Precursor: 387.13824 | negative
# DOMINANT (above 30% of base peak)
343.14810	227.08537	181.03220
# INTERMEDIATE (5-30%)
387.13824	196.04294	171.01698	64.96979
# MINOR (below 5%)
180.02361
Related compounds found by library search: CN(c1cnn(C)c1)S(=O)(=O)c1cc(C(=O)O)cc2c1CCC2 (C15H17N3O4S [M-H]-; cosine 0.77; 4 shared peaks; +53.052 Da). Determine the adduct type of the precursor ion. [M-H]-. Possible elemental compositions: C20H24N2O4S (-0.4 ppm), C14H25N6O3PS (+2.2 ppm), C20H22ClFN4O (-2.8 ppm); 64 CHNOPSFCl formulas within 5 ppm. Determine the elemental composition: C20H24N2O4S. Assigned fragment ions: 343.14810 C19H23N2O2S-, 227.08537 C10H15N2O2S-, 196.04294 C9H10NO2S-, 181.03220 C9H9O2S-, 64.96979 HO2S-. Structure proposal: CN(C)C(CNS(=O)(=O)c1cc(C(=O)O)cc2c1CCC2)c1ccccc1. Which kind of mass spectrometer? Orbitrap ID-X. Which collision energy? NCE 30%.
